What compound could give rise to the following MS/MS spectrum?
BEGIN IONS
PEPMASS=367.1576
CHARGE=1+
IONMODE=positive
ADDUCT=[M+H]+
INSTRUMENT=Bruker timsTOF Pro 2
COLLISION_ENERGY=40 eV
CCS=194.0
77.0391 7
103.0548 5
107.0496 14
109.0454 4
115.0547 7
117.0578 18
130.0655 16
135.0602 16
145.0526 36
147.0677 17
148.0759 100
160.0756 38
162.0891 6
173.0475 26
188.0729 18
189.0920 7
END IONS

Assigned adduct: [M+H]+. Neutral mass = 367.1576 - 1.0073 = 366.1503 Da.
86 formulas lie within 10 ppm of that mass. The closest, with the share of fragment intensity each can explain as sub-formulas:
C17H20F2N4O3 -0.1 ppm, 100%
C13H19FN10S +1.2 ppm, 100%
C20H19FN4O2 +3.1 ppm, 100%
Both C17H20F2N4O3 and C20H19FN4O2 rationalize the MS/MS pattern to the same extent, and the correct formula is C20H19FN4O2 (+3.1 ppm, RDBE 13).
The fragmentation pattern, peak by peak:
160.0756 C10H10NO+, loss of C10H10FN3O
135.0602 C9H8F+, loss of C11H12N4O2
130.0655 C9H8N+, loss of C11H12FN3O2
115.0547 C9H7+, loss of C11H13FN4O2
109.0454 C7H6F+, loss of C13H14N4O2; fluorobenzyl
107.0496 C7H7O+, loss of C13H13FN4O
103.0548 C8H7+, loss of C12H13FN4O2
77.0391 C6H5+, loss of C14H15FN4O2; phenyl
Bond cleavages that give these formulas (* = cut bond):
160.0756 *C(=O)NC1CC1c1cccc(*)c1
135.0602 *C1CC1c1cccc(F)c1
130.0655 *NC1CC1c1cccc(*)c1
115.0547 *c1cccc(C2CC2*)c1
Final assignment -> N-[2-(3-fluorophenyl)cyclopropyl]-1-(3-methoxyphenyl)-5-methyl-1H-1,2,3-triazole-4-carboxamide, C20H19FN4O2, COc1cccc(-n2nnc(C(=O)NC3CC3c3cccc(F)c3)c2C)c1
